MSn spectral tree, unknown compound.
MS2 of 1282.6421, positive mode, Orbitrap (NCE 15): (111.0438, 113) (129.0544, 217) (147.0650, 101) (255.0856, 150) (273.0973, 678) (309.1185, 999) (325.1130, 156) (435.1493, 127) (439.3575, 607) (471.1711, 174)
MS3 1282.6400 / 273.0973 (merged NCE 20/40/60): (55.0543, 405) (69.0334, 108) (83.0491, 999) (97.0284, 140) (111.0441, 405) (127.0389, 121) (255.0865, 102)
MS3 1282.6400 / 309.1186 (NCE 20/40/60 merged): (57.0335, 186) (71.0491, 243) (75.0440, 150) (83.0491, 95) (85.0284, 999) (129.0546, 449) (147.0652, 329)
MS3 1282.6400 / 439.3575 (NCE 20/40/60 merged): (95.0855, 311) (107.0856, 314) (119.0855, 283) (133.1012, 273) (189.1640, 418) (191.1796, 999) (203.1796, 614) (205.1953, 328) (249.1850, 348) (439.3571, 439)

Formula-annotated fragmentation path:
C60H100NO28+, minus C48H83NO21 gives C12H17O7+
C60H100NO28+, minus C48H79NO19 gives C12H21O9+
- Adduct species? [M+NH4]+
- State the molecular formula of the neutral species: C60H96O28
- Tentative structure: CC1OC(OC2C(CO)OC(OCC3OC(OC(=O)C45CCC(C)(C)CC4C4=CCC6C7(C)CCC(OC8OC(C(=O)O)C(O)C(OC9OC(CO)C(O)C(O)C9O)C8O)C(C)(C)C7CCC6(C)C4(C)CC5)C(O)C(O)C3O)C(O)C2O)C(O)C(O)C1O
